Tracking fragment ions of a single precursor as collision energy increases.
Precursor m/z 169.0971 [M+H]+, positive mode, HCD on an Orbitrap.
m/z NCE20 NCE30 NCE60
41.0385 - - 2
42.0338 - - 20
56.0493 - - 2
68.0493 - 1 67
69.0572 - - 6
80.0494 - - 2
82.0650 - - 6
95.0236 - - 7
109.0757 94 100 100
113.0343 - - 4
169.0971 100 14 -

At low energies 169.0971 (C8H13N2O2+) dominates the spectrum; 109.0757 (C6H9N2+) does so at high energies.
MS2 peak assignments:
109.0757 C6H9N2+
What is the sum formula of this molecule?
C8H12N2O2
Molecular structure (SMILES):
Cc1nn(C)cc1CCC(=O)O
